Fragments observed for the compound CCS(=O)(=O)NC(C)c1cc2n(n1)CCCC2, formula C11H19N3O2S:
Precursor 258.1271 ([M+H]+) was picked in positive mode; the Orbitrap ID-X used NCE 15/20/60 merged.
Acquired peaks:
{258.127, 7}, {149.107, 100}, {125.071, 7}, {107.060, 37}, {95.049, 6}, {80.049, 3}, {77.038, 2}
